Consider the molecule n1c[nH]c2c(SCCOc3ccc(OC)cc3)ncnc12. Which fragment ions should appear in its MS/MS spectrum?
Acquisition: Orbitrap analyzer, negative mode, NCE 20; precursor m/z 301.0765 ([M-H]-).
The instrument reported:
Mass | rel. int.
--- | ---
108.0210 | 18
123.0444 | 42
177.0231 | 100
301.0753 | 9
